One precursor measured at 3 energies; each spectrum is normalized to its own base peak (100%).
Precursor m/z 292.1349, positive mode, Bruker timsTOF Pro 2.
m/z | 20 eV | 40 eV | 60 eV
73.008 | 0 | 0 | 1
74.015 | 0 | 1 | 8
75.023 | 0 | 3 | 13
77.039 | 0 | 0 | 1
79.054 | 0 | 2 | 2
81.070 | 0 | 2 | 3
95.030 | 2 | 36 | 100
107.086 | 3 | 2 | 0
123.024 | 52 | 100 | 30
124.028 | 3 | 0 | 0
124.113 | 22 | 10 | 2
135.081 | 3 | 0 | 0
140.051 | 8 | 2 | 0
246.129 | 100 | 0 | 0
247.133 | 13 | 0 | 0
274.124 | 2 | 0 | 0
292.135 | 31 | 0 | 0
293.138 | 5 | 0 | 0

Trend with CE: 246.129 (C15H17FNO+) dominant early, 95.030 (C6H4F+) dominant late.
1. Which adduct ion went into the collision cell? [M+H]+
2. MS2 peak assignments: 246.129 C15H17FNO+; 124.113 C8H14N+; 123.024 C7H4FO+; 95.030 C6H4F+; 75.023 C6H3+
3. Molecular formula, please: C16H18FNO3
4. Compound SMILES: C(=O)(c1cccc(F)c1)N1C(C(=O)O)CC2CCCCC21
